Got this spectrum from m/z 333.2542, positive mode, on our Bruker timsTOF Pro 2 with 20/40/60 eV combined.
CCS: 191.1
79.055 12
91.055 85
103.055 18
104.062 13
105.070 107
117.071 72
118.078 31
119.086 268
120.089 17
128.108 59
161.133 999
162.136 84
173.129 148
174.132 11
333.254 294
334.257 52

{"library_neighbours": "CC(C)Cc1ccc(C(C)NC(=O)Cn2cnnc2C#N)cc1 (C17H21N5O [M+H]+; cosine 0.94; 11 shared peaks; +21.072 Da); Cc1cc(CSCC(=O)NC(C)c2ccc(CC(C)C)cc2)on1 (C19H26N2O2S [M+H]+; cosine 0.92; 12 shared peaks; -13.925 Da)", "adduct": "[M+H]+", "neutral_mass": "332.2464", "candidate_formulas": "C20H32N2O2 (+1.6 ppm), C15H33ClN6 (+4.2 ppm), C13H29FN8O (+6.3 ppm); 11 CHNOPSFCl formulas within 10 ppm", "formula": "C20H32N2O2", "fragments": "173.129 C8H17N2O2+; 161.133 C12H17+; 128.108 C7H14NO+; 119.086 C9H11+; 117.071 C9H9+; 105.070 C8H9+; 91.055 C7H7+", "diagnostic_ions": "91.055 = benzyl/tropylium", "groups": "amide; tertiary amine; benzene ring", "name": "2-{methyl[(oxolan-3-yl)methyl]amino}-N-{1-[4-(2-methylpropyl)phenyl]ethyl}acetamide", "smiles": "CC(C)Cc1ccc(C(C)NC(=O)CN(C)CC2CCOC2)cc1"}
